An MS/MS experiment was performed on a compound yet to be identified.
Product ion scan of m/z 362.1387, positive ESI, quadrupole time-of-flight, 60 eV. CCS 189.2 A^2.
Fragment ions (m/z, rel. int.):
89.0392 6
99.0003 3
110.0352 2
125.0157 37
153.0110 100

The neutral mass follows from [M+H]+ as 362.1387 - 1.0073 = 361.1314 Da.
The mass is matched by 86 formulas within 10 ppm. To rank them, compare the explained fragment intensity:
C12H17F2N7O4 +1.1 ppm, 100%
C14H23N3O6S +1.8 ppm, 100%
C17H20ClN5O2 +2.4 ppm, 100%
Coverage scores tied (C17H20ClN5O2, C12H17F2N7O4); formula set to C17H20ClN5O2 (+2.4 ppm, RDBE 10).
My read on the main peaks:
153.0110 C8H6ClO+, loss of C9H15N5O
125.0157 C7H6Cl+, loss of C10H15N5O2; chlorobenzyl
89.0392 C7H5+, loss of C10H16ClN5O2
Candidate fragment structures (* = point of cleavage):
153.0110 *C(=O)c1ccc(C)cc1Cl
125.0157 *c1ccc(C)cc1Cl
89.0392 *c1ccc(C)cc1*
Identified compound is 5-amino-1-[1-(2-chloro-4-methylbenzoyl)piperidin-4-yl]-1H-imidazole-4-carboxamide; C17H20ClN5O2; Cc1ccc(C(=O)N2CCC(n3cnc(C(N)=O)c3N)CC2)c(Cl)c1
